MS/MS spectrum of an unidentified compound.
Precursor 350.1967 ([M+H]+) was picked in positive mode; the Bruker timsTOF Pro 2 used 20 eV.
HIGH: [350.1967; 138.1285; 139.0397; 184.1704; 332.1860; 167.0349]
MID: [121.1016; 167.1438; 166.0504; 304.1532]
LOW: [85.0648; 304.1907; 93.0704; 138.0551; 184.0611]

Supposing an [M+H]+ ion, M works out to 350.1967 - 1.0073 = 349.1894 Da.
Considering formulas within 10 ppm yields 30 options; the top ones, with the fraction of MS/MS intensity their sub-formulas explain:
C12H27N7O3S -0.5 ppm, 93%
C19H27NO5 +1.4 ppm, 100%
C17H29F2NO2S +2.1 ppm, 100%
Tied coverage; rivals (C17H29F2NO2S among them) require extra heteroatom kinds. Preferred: C19H27NO5, +1.4 ppm, RDBE 7.
Which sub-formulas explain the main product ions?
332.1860 C19H26NO4+, loss of water (H2O)
184.1704 C11H22NO+, loss of C8H6O4
167.1438 C11H19O+, loss of C8H9NO4
167.0349 C8H7O4+, loss of C11H21NO
139.0397 C7H7O3+, loss of C12H21NO2
138.1285 C9H16N+, loss of C10H12O5
121.1016 C9H13+, loss of C10H15NO5
In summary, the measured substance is CCOC1CC(NC(=O)c2c(C)coc2CC(=O)O)C12CCCCC2, of composition C19H27NO5.
